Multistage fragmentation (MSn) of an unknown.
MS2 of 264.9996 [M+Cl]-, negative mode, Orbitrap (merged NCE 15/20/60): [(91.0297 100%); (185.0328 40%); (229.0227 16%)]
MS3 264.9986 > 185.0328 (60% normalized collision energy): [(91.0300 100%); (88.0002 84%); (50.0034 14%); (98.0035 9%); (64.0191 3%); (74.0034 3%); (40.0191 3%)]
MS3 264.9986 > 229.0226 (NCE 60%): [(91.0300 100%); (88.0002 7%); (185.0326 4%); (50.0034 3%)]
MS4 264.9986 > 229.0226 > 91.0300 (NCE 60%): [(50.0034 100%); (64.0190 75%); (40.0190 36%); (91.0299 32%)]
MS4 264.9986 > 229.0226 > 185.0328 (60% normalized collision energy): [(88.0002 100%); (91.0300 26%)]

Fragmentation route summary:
C9H5ClF3N2O2- -(CHClO2)-> C8H4F3N2-
C9H5ClF3N2O2- -(ClH)-> C9H4F3N2O2- -(CO2)-> C8H4F3N2-
Q: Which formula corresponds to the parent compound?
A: C9H5F3N2O2
Q: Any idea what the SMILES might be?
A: O=C(O)c1cccn2cc(C(F)(F)F)nc12
Q: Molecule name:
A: 2-(Trifluoromethyl)imidazo[1,2-a]pyridine-8-carboxylic acid
